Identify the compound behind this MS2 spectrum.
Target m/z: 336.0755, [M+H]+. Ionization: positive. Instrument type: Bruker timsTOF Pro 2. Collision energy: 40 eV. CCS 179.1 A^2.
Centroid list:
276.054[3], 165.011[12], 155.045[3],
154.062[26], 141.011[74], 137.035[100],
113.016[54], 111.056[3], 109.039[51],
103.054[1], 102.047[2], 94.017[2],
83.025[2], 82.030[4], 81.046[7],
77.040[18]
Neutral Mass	335.0673
Fragments	165.011 C9H6ClO+, 154.062 C6H8N3O2+, 137.035 C6H5N2O2+, 113.016 C6H6Cl+, 109.039 C5H5N2O+, 82.030 C4H4NO+, 81.046 C4H5N2+, 77.040 C6H5+
Formula	C15H14ClN3O4
Smiles	c1cc(OC)nnc1C(=O)NC(CC(=O)O)c1cccc(Cl)c1
